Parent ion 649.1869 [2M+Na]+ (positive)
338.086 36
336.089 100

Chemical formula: C14H17ClFN3O2. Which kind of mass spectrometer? Bruker timsTOF Pro 2. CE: stepped 20/40/60 eV. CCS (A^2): 236.8.
